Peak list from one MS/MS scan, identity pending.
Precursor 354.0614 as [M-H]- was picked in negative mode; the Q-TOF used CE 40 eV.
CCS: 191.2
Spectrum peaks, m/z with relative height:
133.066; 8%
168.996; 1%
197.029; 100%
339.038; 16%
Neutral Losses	CH3 (a methyl radical) to 339.038
Formula	C16H15F2NO4S
Groups	methoxy; aniline nitrogen; sulfonamide; benzene ring; aryl fluoride
Smiles	COc1c(F)cc(NS(=O)(=O)c2ccc3c(c2)CCCO3)cc1F
Name	N-(3,5-difluoro-4-methoxyphenyl)-3,4-dihydro-2H-1-benzopyran-6-sulfonamide
